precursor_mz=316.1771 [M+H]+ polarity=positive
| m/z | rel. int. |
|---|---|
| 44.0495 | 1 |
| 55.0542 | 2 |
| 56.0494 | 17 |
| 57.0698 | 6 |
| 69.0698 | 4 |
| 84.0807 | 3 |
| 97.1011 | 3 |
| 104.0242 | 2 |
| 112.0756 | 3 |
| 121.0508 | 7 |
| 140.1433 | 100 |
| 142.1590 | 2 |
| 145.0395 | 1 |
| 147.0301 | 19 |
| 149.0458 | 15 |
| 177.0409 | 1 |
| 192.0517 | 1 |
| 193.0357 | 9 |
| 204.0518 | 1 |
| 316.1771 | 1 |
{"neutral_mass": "315.1695", "candidate_formulas": "C16H21N5O2 (+0.9 ppm), C12H26FNO7 (+1.6 ppm), C13H25ClF3N3 (+2.9 ppm); 11 CHNOPSFCl formulas within 5 ppm", "formula": "C16H21N5O2", "groups": "amide, piperidine, pyrimidine", "smiles": "CC(C)(C)C1CCN(C(=O)c2nc3cncnc3[nH]c2=O)CC1", "instrument": "Orbitrap ID-X", "collision_energy": "NCE 45"}
